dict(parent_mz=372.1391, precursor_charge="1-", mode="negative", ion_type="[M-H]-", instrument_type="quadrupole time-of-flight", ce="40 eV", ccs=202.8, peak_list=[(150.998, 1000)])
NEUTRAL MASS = 373.1460
PRECURSOR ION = C19H22N3O3S-
FORMULA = C19H23N3O3S
SMILES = CCc1ccc(C2CN(C(=O)Nc3nc4c(s3)COCC4)CCO2)cc1
